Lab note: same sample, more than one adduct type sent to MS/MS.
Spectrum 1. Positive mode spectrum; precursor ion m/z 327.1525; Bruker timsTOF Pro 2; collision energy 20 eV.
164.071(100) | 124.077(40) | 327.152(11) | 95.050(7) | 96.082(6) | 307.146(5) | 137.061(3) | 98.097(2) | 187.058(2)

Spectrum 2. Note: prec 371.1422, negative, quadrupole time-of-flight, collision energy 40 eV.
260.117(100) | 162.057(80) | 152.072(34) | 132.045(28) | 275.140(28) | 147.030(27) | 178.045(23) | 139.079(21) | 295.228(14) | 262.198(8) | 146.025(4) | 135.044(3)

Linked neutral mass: 326.1452 from 327.1525 as [M+H]+, 326.1440 from 371.1422 as [M+HCOO]-
1. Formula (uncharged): C16H20F2N2O3
2. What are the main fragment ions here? from the [M+HCOO]- precursor, 275.140 C15H19N2O3-, 260.117 C14H16N2O3-, 152.072 C8H10NO2-, 135.044 C8H7O2-, 132.045 C8H6NO-
3. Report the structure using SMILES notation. C=C1CCN(C(=O)NCc2cc(OC)ccc2OC(F)F)CC1
